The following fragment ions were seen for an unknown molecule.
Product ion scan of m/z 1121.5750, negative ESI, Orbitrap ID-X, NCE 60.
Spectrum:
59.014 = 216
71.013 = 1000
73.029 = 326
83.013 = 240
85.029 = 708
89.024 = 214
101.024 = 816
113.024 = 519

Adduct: [M+HCOO]-
Neutral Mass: 1076.5767
Precursor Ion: C54H89O24-
Fragments: 113.024 C5H5O3-, 101.024 C4H5O3-, 89.024 C3H5O3-, 85.029 C4H5O2-, 83.013 C4H3O2-, 73.029 C3H5O2-, 71.013 C3H3O2-, 59.014 C2H3O2-
Diagnostic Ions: 113.024 = hexuronic-acid or hexose ring fragment; 59.014 = acetate or sugar cross-ring ion
Formula: C53H88O22
Rdbe: 10
Class: Lipids and lipid-like molecules > Prenol lipids > Triterpenoids
Np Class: Terpenoids; Triterpenoids
Groups: alcohol, glycoside
Smiles: C1OC23CCC4C5(C)CCC(OC6OCC(OC7OC(CO)C(O)C(O)C7OC7OC(C)C(O)C(O)C7O)C(O)C6OC6OC(CO)C(O)C(O)C6O)C(C)(C)C5CCC4(C)C2(C)CC(O)C12CCC(C)(CO)CC23
Name: ardisicrenoside A
Main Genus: Ardisia
